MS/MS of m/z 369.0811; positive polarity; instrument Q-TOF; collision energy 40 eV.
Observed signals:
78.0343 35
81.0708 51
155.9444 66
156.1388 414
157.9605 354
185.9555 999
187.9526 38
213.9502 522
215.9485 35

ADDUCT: [M+H]+
FORMULA: C16H21BrN2O3
SMILES: CCOC1CC2(CCN(C(=O)Cn3cc(Br)ccc3=O)C2)C1
